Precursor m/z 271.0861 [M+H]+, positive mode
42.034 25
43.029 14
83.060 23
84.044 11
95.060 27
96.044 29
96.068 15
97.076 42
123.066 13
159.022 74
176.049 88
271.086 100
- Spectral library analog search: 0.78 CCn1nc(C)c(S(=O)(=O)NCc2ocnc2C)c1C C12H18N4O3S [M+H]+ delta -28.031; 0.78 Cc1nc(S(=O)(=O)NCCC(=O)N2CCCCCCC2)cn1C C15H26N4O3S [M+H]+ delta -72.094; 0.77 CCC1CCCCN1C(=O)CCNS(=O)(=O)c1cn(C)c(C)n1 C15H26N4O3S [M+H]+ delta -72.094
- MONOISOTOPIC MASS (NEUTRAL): 270.0787
- Molecular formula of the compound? C10H14N4O3S
- Note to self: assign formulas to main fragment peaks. 176.049 C5H10N3O2S+; 159.022 C5H7N2O2S+; 97.076 C5H9N2+; 96.044 C5H6NO+; 95.060 C5H7N2+
- Write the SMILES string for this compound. Cc1nn(C)cc1S(=O)(=O)NCc1ocnc1C
- Which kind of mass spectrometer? Orbitrap ID-X, MSn scans merged into one pseudo-MS2
- Collision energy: merged NCE 20/30/40/60
